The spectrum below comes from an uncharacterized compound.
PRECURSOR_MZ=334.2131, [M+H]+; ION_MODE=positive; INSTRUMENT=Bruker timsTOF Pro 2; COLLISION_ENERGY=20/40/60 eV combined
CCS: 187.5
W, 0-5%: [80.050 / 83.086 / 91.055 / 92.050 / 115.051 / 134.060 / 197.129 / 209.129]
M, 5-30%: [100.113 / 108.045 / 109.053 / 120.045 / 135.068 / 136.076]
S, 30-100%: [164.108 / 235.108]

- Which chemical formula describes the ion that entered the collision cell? C18H28N3O3+
- Can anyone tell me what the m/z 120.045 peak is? C7H6NO+
- Proposed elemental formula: C18H27N3O3
- 2D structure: c1cccc(OCC)c1NC(C)C(=O)NC(=O)NC1CCCCC1
